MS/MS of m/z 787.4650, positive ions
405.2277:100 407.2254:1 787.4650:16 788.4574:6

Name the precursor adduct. [2M+Na]+
How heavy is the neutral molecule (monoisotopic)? 382.2369
Based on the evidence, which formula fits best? C22H30N4O2
Which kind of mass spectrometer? Bruker timsTOF Pro 2
Which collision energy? 20 eV
CCS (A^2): 290.0
